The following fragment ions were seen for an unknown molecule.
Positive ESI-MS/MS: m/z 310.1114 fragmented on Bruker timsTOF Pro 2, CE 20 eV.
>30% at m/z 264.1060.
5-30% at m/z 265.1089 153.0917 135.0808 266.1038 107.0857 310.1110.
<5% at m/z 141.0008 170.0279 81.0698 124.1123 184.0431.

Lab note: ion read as [M+H]+, so M = 310.1114 - 1.0073 = 309.1041 Da.
42 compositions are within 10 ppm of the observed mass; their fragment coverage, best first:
C14H17FN3O2P -0.4 ppm, 83%
C13H13F2N5O2 +1.3 ppm, 83%
C15H19NO4S +2.1 ppm, 83%
C13H13F2N5O2 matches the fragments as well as C15H19NO4S; still, the formula is C15H19NO4S (+2.1 ppm, RDBE 7).
Annotated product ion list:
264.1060 C14H18NO2S+, loss of formic acid (or H2O + CO) (CH2O2)
170.0279 C7H8NO2S+, loss of C8H12O2
153.0917 C9H13O2+, loss of C6H7NO2S
141.0008 C6H5O2S+, loss of C9H15NO2
135.0808 C9H11O+, loss of C6H9NO3S
107.0857 C8H11+, loss of C7H9NO4S
Fragment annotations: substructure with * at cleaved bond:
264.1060 *C1CC2CCCCC2N1S(=O)(=O)c1ccccc1
153.0917 *C(CC1CCCCC1*)C(=O)O
141.0008 *S(=O)(=O)c1ccccc1
The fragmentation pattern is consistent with O=C(O)C1CC2CCCCC2N1S(=O)(=O)c1ccccc1, formula C15H19NO4S.
